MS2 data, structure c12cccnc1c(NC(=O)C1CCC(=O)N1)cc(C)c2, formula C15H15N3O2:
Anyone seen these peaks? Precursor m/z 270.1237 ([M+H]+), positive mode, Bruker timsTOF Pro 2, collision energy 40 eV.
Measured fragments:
84.0445 49 C4H6NO+, 142.0657 3 C10H8N+, 144.0684 17 C9H8N2+, 159.0922 100 C10H11N2+, 169.0764 41 C11H9N2+, 197.1069 2 C13H13N2+
